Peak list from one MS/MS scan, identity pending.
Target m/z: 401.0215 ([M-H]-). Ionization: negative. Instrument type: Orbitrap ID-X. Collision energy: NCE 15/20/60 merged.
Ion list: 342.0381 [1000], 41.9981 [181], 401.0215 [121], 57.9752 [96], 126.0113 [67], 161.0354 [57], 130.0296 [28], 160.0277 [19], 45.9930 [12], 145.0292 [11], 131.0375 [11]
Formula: C16H11ClN6O3S
Groups: nitro; benzene ring; pyrazole; aryl chloride
Smiles: NC(=S)n1[nH]c(-c2ccc([N+](=O)[O-])cc2)c(N=Nc2cccc(Cl)c2)c1=O
